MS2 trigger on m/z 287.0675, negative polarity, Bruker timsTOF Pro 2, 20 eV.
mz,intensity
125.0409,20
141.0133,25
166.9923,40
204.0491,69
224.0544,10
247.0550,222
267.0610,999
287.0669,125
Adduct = [M-H]-
Formula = C12H14F2N2O2S
Smiles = NC(=O)c1cc(NC(=O)CC2CCCC2(F)F)cs1
Name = 4-[2-(2,2-difluorocyclopentyl)acetamido]thiophene-2-carboxamide
